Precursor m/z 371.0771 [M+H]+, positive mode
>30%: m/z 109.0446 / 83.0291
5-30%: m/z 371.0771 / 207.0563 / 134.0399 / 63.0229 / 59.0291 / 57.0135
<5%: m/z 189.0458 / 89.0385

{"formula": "C18H12F2N4OS", "fragments": "109.0446 C7H6F+; 89.0385 C7H5+", "diagnostic_ions": "109.0446 = fluorobenzyl", "groups": "thioether, benzene ring, pyrazole, aryl fluoride", "smiles": "O=c1[nH]nc(SCc2cccc(F)c2)n2nc(-c3ccc(F)cc3)cc12", "instrument": "Orbitrap ID-X, MSn scans merged into one pseudo-MS2", "collision_energy": "stepped or merged NCE 20/30/40/60"}
